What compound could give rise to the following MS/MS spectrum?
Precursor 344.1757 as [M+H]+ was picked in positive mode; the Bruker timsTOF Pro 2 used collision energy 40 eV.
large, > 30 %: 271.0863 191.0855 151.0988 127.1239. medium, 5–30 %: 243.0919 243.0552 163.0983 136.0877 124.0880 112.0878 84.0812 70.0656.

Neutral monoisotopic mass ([M+H]+): 344.1757 - 1.0073 = 343.1684 Da
Tolerance 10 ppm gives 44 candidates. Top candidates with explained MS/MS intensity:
C14H25N5O3S +1.8 ppm, 100%
C15H18FN9 +4.4 ppm, 100%
C16H26ClN3O3 +6.3 ppm, 100%
C15H26N3O4P +6.8 ppm, 100%
The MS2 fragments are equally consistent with C14H25N5O3S and with C15H18FN9; C14H25N5O3S is the formula (+1.8 ppm, RDBE 5).
MS2 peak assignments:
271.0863 C10H15N4O3S+, loss of diethylamine (C4H11N)
191.0855 C7H15N2O2S+, loss of C7H11N3O
151.0988 C7H11N4+, loss of C7H15NO3S
136.0877 C7H10N3+, loss of C7H16N2O3S
84.0812 C5H10N+, loss of C9H16N4O3S; tetrahydropyridinium (piperidine type)
Our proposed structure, CCN(CC)S(=O)(=O)NC1CCCN(c2ccnn2CC)C1=O, matches the formula C14H25N5O3S.
